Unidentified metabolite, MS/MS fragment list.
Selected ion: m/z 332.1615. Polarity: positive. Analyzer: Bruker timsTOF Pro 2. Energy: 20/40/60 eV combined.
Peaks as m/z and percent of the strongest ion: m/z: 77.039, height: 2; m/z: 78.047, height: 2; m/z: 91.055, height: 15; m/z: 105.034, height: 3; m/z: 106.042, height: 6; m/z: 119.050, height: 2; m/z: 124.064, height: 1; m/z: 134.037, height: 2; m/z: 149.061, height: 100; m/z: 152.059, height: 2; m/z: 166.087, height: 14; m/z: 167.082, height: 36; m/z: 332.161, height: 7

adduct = [M+H]+
neutral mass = 331.1532
precursor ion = C17H22N3O4+
fragments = 167.082 C8H11N2O2+; 166.087 C9H12NO2+; 149.061 C9H9O2+; 105.034 C7H5O+; 91.055 C7H7+
diagnostic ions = 105.034 = benzoyl
formula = C17H21N3O4
smiles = COc1cc(C)ccc1C(=O)NC(C)(C)c1ncc(OC)c(=O)[nH]1
name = 2-methoxy-N-[2-(5-methoxy-6-oxo-1,6-dihydropyrimidin-2-yl)propan-2-yl]-4-methylbenzamide
